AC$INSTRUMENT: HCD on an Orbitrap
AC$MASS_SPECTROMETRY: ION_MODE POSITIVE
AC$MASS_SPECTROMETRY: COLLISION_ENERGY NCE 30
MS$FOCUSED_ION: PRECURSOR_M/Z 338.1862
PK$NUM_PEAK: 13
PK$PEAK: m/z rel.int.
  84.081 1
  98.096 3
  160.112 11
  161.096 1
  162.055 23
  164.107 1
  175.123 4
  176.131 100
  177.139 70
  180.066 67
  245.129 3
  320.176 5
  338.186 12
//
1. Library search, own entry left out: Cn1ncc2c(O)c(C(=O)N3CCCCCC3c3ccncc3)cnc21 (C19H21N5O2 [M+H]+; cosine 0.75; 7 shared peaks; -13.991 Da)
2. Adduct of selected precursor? [M+H]+
3. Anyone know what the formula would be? C20H23N3O2
4. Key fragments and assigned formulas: 177.139 C11H17N2+, 176.131 C11H16N2+, 162.055 C9H8NO2+
5. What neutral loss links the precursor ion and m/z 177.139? C9H7NO2
6. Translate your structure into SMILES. O=C(c1ccc(C2CC2)[nH]c1=O)N1CCCCCC1c1ccncc1
